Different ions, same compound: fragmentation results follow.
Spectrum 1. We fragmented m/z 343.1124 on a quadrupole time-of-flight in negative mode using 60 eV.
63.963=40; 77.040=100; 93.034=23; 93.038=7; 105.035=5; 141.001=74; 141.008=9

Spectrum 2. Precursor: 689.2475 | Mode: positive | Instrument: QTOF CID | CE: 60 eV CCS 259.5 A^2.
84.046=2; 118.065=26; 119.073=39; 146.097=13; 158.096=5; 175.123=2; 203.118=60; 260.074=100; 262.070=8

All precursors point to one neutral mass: 344.1197 from 343.1124 as [M-H]-; 344.1201 from 689.2475 as [2M+H]+.
- Neutral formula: C18H20N2O3S
- Major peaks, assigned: from the [2M+H]+ precursor, 260.074 C14H14NO2S+; 203.118 C12H15N2O+; 119.073 C8H9N+; 118.065 C8H8N+
- Enter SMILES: O=C(CNc1cccc(CS(=O)(=O)c2ccccc2)c1)NC1CC1
